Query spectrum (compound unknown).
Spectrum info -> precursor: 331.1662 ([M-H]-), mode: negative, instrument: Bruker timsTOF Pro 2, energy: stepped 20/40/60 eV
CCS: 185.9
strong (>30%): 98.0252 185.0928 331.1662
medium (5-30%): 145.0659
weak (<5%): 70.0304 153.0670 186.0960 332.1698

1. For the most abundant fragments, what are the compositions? 185.0928 C8H13N2O3-, 145.0659 C10H9O-, 98.0252 C4H4NO2-
2. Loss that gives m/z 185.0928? C10H10O
3. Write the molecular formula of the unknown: C18H24N2O4
4. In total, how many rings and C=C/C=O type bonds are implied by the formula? 8
5. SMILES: COCCN1CC(C(=O)NC2(CO)Cc3ccccc3C2)CC1=O
